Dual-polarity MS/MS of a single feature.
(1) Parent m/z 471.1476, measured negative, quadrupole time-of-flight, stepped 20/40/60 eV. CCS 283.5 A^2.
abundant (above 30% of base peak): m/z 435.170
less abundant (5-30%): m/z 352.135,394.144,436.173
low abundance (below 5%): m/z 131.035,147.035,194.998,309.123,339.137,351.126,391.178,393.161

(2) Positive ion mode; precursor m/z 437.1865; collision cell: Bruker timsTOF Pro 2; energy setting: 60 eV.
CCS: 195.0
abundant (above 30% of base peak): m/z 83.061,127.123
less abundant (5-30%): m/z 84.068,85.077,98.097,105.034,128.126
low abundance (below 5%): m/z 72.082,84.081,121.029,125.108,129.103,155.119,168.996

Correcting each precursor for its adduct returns 436.1782 from 471.1476 as [M+Cl]-; 436.1792 from 437.1865 as [M+H]+.
Question: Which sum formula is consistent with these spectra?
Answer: C20H28N4O5S
Question: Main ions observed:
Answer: from the [M+H]+ precursor, 127.123 C7H15N2+; 105.034 C7H5O+; 98.097 C6H12N+; 85.077 C4H9N2+; 83.061 C4H7N2+
Question: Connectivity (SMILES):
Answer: CCC(CO)N1CCN(S(=O)(=O)c2cccc(C(=O)Nc3c(C)noc3C)c2)CC1
